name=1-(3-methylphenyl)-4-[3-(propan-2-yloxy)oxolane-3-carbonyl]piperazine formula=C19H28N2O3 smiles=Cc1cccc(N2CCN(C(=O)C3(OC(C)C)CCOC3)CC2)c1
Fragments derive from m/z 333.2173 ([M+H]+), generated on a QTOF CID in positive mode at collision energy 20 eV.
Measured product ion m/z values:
  87.0440: 19
  177.1392: 25
  203.1184: 18
  273.1604: 7
  291.1711: 100
  333.2180: 42
Collision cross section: 183.9
